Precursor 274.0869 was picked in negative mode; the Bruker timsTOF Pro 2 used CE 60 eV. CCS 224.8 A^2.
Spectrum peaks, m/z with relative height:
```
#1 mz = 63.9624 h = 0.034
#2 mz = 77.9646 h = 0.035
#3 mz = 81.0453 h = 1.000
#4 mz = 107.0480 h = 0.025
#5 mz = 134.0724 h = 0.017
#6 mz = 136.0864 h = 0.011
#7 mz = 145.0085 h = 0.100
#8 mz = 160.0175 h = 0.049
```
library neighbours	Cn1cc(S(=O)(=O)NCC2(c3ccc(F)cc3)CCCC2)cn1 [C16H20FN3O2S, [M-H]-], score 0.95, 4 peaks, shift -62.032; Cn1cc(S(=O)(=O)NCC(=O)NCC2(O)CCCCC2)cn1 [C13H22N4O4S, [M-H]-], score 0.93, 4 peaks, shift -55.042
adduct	[M-H]-
formula	C10H17N3O4S
groups	carboxylic acid; sulfonamide; pyrazole
smiles	CCC(C)N(CC(=O)O)S(=O)(=O)c1ccnn1C
